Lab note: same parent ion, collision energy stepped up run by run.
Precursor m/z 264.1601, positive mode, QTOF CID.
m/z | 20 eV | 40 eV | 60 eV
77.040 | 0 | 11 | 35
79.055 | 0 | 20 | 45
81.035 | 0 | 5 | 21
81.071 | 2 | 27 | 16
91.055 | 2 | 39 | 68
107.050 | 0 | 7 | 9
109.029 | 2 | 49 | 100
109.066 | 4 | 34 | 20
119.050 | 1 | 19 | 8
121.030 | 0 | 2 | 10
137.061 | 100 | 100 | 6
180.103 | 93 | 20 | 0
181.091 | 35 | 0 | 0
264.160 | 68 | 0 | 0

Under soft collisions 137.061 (C8H9O2+) leads; under hard collisions 109.029 (C6H5O2+) leads.
Q: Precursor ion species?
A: [M+H]+
Q: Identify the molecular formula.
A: C15H21NO3
Q: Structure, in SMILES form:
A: CC(C)c1ccoc1C(=O)N1CCOCC2(CC2)C1
